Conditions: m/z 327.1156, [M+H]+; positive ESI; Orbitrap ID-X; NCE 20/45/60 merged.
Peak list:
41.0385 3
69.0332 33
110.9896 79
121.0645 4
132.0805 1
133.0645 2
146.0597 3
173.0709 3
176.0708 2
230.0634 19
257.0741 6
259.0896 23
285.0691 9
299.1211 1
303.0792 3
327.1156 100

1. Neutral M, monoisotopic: 326.1089
2. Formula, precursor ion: C18H19N2O2S+
3. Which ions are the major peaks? 259.0896 C14H15N2OS+; 110.9896 C5H3OS+; 69.0332 C4H5O+
4. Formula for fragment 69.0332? C4H5O+
5. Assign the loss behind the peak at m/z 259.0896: C4H4O
6. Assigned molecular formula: C18H18N2O2S
7. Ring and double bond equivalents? 11
8. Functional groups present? amide; benzene ring; thiophene
9. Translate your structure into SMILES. c1csc(C(=O)Nc2ccc3c(c2)CN(C(=O)C2CC2)CC3)c1
